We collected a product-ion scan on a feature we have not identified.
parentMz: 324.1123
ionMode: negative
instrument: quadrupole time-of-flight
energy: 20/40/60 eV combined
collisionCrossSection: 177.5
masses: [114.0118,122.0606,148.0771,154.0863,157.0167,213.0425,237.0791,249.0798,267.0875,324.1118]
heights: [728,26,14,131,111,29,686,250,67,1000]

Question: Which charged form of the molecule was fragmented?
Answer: [M-H]-
Question: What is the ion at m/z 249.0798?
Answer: C13H14ClN2O-
Question: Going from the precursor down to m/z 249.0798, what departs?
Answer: C2H5NO2
Question: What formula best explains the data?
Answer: C15H20ClN3O3
Question: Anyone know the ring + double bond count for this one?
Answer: 7
Question: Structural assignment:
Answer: CNC(=O)C12CCOCC1CN(C(=O)c1cc(Cl)cn1C)C2
